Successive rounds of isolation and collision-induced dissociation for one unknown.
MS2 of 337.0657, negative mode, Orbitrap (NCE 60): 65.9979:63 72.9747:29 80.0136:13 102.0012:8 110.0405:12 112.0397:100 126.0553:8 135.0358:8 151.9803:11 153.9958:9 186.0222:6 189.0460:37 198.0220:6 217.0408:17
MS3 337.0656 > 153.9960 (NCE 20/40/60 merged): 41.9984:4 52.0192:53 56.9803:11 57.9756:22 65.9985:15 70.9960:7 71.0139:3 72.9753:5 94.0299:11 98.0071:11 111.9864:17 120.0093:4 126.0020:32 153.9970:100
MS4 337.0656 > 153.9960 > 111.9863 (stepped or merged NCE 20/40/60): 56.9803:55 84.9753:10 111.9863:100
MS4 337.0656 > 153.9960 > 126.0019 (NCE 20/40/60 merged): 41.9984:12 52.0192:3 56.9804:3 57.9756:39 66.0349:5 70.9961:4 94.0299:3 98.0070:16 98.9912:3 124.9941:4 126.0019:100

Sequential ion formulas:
C15H14FN2O4S- -(C9H10FNO2)-> C6H4NO2S- -(C2H2O)-> C4H2NOS-
C15H14FN2O4S- -(C9H10FNO2)-> C6H4NO2S- -(CO)-> C5H4NOS-
Adduct	[M-H]-
Formula	C15H15FN2O4S
Smiles	CCOC(=O)C=C1SCC(=O)N1CC(=O)Nc1cccc(F)c1
